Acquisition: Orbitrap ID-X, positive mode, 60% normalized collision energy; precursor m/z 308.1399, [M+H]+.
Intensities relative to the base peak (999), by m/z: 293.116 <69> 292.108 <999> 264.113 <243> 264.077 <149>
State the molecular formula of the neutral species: C18H17N3O2. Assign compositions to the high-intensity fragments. 293.116 C17H15N3O2+, 292.108 C17H14N3O2+, 264.113 C16H14N3O+, 264.077 C15H10N3O2+. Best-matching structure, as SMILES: COc1ccc(C2=Nc3ccccc3N3CCN=C23)cc1OC.
